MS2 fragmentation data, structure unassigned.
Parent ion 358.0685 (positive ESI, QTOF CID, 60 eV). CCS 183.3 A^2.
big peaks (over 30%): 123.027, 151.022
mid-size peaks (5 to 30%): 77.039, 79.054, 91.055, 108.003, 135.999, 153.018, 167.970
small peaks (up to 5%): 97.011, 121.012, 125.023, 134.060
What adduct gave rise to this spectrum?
[M+H]+
Which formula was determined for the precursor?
C17H16N3O2S2+
Can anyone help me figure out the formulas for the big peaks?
151.022 C8H7OS+; 123.027 C7H7S+; 108.003 C6H4S+; 91.055 C7H7+; 79.054 C6H7+; 77.039 C6H5+
How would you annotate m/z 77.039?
C6H5+
Anyone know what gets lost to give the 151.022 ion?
C9H9N3OS
Which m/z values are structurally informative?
77.039 = phenyl
Q: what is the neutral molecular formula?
C17H15N3O2S2
Putative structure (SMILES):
COc1cccc(-c2nsc(NC(=O)c3ccccc3SC)n2)c1
Which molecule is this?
N-[3-(3-methoxyphenyl)-1,2,4-thiadiazol-5-yl]-2-(methylsulfanyl)benzamide
